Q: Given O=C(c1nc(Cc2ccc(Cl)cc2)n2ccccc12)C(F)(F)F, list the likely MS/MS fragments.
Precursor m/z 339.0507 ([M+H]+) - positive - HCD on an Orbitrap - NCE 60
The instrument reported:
- 125.0152 [100]
- 269.0479 [59]
- 119.0365 [34]
- 227.0430 [27]
- 287.0586 [20]
- 214.0420 [17]
- 241.0529 [16]
- 130.0525 [16]
